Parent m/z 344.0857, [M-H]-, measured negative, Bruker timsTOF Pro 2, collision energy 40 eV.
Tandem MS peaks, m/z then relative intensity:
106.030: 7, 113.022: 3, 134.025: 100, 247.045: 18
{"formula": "C17H13F2N3O3", "smiles": "Cc1noc(COc2ccc(NC(=O)c3cc(F)ccc3F)cc2)n1"}
